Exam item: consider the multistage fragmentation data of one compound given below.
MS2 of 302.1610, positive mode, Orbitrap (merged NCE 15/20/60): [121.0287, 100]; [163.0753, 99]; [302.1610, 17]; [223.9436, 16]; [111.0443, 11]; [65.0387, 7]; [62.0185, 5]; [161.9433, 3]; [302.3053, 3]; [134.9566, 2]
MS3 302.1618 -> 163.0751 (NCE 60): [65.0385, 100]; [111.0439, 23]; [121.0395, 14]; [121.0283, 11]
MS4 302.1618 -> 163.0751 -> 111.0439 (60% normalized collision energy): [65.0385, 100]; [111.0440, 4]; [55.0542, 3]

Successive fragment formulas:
C15H20N5O2+ -(C5H9N5)-> C10H11O2+ -(C4H4)-> C6H7O2+
What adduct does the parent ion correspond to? [M+H]+. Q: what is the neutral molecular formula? C15H19N5O2. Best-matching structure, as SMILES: CC(C)Oc1ccc(C(=O)N2CCC(c3nn[nH]n3)C2)cc1.
